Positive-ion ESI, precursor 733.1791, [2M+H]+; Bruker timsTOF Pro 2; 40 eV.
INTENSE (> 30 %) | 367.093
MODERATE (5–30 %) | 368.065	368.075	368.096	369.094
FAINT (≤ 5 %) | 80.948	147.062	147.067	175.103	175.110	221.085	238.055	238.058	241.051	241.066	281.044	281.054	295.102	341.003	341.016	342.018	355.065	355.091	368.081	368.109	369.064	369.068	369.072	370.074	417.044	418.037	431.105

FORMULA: C17H16F2N2O3S
SMILES: CC(=O)N1c2ccc(S(=O)(=O)Nc3cc(F)cc(F)c3)cc2CC1C
